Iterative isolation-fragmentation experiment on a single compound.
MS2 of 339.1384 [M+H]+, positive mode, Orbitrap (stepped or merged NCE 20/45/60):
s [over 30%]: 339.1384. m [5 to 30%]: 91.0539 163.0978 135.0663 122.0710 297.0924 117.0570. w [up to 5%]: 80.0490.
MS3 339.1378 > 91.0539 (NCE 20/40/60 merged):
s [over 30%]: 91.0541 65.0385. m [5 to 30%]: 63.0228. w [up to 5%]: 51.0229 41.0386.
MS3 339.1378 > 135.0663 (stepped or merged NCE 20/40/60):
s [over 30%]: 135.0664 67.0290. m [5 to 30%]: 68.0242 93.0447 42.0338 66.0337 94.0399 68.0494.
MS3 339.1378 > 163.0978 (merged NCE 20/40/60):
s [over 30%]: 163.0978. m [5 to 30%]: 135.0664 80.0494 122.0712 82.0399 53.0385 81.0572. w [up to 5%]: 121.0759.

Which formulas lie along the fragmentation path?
C17H19N6S+ -(C10H12N6S)-> C7H7+
Question: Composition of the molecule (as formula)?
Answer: C17H18N6S
Question: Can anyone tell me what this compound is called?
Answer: 3-benzyl-6-(1-methyl-3-propyl-1H-pyrazol-5-yl)[1,2,4]triazolo[3,4-b][1,3,4]thiadiazole
Question: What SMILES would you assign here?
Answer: CCCc1cc(-c2nn3c(Cc4ccccc4)nnc3s2)n(C)n1
